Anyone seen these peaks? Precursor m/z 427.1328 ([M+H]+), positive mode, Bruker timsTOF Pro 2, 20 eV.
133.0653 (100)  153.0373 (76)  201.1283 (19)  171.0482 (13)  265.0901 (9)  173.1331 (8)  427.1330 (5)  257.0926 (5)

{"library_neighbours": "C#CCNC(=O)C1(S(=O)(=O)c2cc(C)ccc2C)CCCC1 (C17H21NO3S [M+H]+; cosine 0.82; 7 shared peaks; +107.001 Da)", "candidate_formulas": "C22H22N2O5S (+1.4 ppm), C31H16F2 (+8.3 ppm), C12H23F5N6OS2 (-9.3 ppm); 248 CHNOPSFCl formulas within 10 ppm", "formula": "C22H22N2O5S", "fragments": "257.0926 C14H13N2O3+; 171.0482 C8H11O2S+; 153.0373 C8H9OS+", "rdbe": "13", "groups": "sulfone, benzene ring", "smiles": "Cc1ccc(S(=O)(=O)C2(c3nc(-c4ccc5c(c4)OCO5)no3)CCCC2)cc1C"}
